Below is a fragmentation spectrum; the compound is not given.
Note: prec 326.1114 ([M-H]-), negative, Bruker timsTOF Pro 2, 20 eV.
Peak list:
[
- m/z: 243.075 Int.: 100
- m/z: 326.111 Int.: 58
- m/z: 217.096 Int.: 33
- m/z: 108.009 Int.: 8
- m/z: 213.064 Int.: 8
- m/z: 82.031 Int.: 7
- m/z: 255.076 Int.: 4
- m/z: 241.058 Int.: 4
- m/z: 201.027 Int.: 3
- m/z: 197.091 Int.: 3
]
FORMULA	C15H16F3N3O2
SMILES	CCCNc1ccc(C(F)(F)F)cc1NC(=O)Cc1ccon1
